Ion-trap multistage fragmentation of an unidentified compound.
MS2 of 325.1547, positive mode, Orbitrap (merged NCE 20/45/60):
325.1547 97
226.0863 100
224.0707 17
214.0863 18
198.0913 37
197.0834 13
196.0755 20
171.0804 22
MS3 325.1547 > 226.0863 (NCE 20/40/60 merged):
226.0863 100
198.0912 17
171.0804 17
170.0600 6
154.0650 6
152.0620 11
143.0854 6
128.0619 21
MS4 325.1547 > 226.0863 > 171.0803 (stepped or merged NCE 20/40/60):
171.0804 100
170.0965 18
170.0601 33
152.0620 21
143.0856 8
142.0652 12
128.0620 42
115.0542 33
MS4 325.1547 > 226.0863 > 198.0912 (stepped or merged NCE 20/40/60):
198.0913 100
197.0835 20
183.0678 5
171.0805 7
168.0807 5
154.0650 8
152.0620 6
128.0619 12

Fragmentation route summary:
C19H21N2O3+ -(C5H9NO)-> C14H12NO2+ -(C2HNO)-> C12H11O+
C19H21N2O3+ -(C5H9NO)-> C14H12NO2+ -(CO)-> C13H12NO+
Question: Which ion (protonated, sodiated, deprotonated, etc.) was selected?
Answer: [M+H]+
Question: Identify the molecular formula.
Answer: C19H20N2O3
Question: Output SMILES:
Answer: O=C(c1cncc(-c2ccc3c(c2)CCO3)c1)N1CCCC1CO
